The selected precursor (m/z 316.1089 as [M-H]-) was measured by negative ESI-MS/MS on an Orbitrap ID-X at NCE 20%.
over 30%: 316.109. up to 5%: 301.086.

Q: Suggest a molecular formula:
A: C19H15N3O2
Q: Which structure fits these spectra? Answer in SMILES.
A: COc1cccc(-c2cc3nc(-c4ccccc4)cc(=O)n3[nH]2)c1
